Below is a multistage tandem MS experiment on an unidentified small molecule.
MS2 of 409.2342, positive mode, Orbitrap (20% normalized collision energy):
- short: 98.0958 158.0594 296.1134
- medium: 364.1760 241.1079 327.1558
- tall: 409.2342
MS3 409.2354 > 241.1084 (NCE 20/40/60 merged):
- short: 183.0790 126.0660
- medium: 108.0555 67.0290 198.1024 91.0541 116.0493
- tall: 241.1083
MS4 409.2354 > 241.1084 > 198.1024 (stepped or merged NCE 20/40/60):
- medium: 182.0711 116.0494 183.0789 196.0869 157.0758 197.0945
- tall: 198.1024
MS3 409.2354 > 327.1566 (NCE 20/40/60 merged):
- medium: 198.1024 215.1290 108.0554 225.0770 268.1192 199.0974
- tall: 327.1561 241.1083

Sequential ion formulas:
C22H29N6O2+ -(C6H10)-> C16H19N6O2+
Which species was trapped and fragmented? [M+H]+
Deduce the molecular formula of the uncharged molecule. C22H28N6O2
Enter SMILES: Cc1cc2nn(CC(=O)N(C)C3CCCCC3)c(=O)n2c(Nc2ccccc2C)n1
